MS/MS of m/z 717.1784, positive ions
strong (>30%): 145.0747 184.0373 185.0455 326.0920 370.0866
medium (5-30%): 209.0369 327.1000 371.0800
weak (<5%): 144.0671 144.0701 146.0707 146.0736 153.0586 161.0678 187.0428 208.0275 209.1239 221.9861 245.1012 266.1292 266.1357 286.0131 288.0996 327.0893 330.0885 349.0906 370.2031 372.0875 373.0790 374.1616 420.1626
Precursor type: [2M+Na]+
If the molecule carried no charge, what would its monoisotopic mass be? 347.0940
Empirical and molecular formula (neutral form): C16H17N3O4S
Write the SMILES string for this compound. C1CN(S(=O)(=O)c2cn3c(n2)CCCC3)c2c1cccc2C(=O)O
Instrument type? Bruker timsTOF Pro 2
CE: 60 eV
Collision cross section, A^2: 251.4
